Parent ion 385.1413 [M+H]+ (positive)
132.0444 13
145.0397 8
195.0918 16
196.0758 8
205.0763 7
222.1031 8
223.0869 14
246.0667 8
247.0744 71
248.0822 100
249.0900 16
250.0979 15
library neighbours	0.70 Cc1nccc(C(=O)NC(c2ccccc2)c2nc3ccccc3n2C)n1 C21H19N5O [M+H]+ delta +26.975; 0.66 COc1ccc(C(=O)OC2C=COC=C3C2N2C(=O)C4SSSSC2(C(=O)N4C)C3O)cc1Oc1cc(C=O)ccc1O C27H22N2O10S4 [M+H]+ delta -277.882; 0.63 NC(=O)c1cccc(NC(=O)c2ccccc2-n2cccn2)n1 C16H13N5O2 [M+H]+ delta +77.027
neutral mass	384.1335
formula	C21H16N6O2
fragments	250.0979 C15H12N3O+; 248.0822 C15H10N3O+; 222.1031 C14H12N3+; 145.0397 C8H5N2O+; 132.0444 C8H6NO+
groups	amide; benzene ring; pyridine; imidazole
smiles	O=C(Nc1cccc(Cn2nc3ccccn3c2=O)c1)c1ccc2cncn2c1
instrument	Orbitrap ID-X
collision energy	60% (normalized)
